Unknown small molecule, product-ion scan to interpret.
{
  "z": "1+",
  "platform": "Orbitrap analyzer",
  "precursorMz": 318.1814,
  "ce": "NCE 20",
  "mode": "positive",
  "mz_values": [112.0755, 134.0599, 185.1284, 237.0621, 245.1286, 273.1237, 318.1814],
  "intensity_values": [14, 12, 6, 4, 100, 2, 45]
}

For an [M+H]+ ion, the uncharged species has mass 318.1814 - 1.0073 = 317.1741 Da.
Mass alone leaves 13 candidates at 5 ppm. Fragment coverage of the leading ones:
C17H23N3O3 +0.6 ppm, 97%
C10H23N9OS -1.6 ppm, 93%
C12H24ClN7O +3.3 ppm, 83%
C11H24N7O2P +3.8 ppm, 95%
C17H23N3O3 explains the most fragment signal, so it is taken as the formula (+0.6 ppm, 8 rings plus double bonds).
Candidate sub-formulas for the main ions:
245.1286 C14H17N2O2+, loss of C3H7NO
185.1284 C9H17N2O2+, loss of C8H7NO
134.0599 C8H8NO+, loss of C9H16N2O2
112.0755 C6H10NO+, loss of C11H14N2O2
The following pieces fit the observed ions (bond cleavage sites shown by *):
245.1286 *C1CC2OCCC2N1C(=O)CCc1cccnc1
185.1284 *N1C(C(=O)N(C)C)CC2OCCC21
134.0599 *C(=O)CCc1cccnc1
112.0755 *C1CC2OCCC2N1*
Final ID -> CN(C)C(=O)C1CC2OCCC2N1C(=O)CCc1cccnc1 | C17H23N3O3
